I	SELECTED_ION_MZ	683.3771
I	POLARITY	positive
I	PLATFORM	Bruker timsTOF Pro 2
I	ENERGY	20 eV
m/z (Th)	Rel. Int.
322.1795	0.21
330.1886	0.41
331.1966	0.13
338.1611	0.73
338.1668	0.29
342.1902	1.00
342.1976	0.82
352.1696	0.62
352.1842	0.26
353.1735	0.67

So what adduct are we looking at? [2M+H]+
So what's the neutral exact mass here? 341.1852
Determine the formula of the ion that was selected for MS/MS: C36H47N10O4+
Molecular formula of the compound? C18H23N5O2
RDBE: 10
Please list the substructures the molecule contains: amide, benzene ring
Translate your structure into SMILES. Cc1ccccc1CC(=O)N1Cc2nnc(C)n2CC1C(=O)N(C)C
